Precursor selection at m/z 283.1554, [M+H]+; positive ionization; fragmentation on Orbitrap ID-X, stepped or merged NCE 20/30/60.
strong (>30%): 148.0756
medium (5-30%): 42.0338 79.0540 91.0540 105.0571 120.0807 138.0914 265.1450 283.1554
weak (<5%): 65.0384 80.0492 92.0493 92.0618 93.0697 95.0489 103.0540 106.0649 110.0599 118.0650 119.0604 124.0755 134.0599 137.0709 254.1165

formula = C16H18N4O
smiles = C1CC1c1nccnc1NC(=O)c1cccc(N(C)C)c1
